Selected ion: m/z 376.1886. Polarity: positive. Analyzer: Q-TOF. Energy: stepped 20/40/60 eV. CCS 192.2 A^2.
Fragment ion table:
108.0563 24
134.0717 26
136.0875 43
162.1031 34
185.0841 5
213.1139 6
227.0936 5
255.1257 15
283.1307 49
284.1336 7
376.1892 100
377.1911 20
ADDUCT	[M+H]+
FORMULA	C20H21N7O
SMILES	O=C(Nc1ccccc1)c1ccc(N2CCCN(c3cccnn3)CC2)nn1
